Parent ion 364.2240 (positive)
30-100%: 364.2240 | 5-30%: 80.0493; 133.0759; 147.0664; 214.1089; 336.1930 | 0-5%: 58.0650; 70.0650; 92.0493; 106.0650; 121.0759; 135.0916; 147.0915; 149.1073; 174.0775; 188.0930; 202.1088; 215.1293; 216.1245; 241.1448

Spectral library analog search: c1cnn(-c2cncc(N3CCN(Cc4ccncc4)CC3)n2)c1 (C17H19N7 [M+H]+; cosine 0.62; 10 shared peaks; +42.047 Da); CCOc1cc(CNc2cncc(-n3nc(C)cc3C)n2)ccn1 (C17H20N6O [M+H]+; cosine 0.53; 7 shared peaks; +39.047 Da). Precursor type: [M+H]+. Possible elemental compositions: C12H29N9O2S (+0.6 ppm), C12H26F5N7 (-0.7 ppm), C20H25N7 (-1.2 ppm), C19H35ClFNS (+1.2 ppm), C19H29F4NO (-5.0 ppm); 14 CHNOPSFCl formulas within 5 ppm. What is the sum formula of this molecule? C20H25N7. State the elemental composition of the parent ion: C20H26N7+. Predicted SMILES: c1cc(CN2CCCN(c3ccc4nnc(C5CCC5)n4n3)CC2)ccn1. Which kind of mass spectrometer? Orbitrap ID-X. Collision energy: stepped or merged NCE 20/45/60.
